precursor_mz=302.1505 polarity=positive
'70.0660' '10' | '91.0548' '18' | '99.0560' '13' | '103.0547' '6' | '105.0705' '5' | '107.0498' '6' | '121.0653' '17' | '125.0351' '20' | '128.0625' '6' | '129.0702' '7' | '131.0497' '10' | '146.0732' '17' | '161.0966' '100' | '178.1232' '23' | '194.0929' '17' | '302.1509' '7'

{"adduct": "[M+H]+", "neutral_mass": "301.1426", "formula": "C16H19N3O3", "diagnostic_ions": "91.0548 = benzyl/tropylium, 70.0660 = pyrrolinium (proline/pyrrolidine immonium)", "smiles": "c1c(NC(=O)N2CCCC2c2ccc(OC)cc2)noc1C", "instrument": "Bruker timsTOF Pro 2", "collision_energy": "stepped 20/40/60 eV", "ccs": "168.4"}
